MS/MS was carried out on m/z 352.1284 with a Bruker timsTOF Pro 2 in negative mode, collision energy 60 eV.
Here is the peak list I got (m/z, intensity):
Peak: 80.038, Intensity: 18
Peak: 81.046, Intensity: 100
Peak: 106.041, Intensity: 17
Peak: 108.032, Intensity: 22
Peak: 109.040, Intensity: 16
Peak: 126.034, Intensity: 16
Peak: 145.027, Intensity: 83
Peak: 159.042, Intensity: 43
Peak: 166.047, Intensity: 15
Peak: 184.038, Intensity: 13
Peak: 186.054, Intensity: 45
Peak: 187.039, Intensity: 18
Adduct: [M-H]-
Formula: C17H18F3N3O2
Smiles: c1(C(=O)N2CC(c3cccc(C(F)(F)F)c3)OCC2C)cn[nH]c1C
